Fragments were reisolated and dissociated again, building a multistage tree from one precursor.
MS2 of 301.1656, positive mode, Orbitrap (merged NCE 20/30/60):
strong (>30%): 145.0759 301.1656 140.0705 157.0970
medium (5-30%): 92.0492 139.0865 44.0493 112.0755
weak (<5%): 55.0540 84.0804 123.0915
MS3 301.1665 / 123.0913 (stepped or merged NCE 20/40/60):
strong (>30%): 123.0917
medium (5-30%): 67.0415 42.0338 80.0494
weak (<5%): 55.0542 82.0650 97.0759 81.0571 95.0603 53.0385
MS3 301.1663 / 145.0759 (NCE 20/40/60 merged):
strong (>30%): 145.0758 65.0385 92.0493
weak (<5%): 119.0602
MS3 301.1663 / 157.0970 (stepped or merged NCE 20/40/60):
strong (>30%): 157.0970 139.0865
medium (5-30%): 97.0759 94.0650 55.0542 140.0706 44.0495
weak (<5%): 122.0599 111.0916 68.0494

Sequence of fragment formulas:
C16H21N4O2+, minus C9H10N2O2 gives C7H11N2+
C16H21N4O2+, minus C7H12N2O2 gives C9H9N2+
C16H21N4O2+, minus C9H8N2 gives C7H13N2O2+
{"adduct": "[M+H]+", "formula": "C16H20N4O2", "smiles": "CC(NC(=O)C1CCN(C)C(=O)C1)c1nc2ccccc2[nH]1", "name": "N-[(1S)-1-(1H-1,3-benzodiazol-2-yl)ethyl]-1-methyl-2-oxopiperidine-4-carboxamide"}
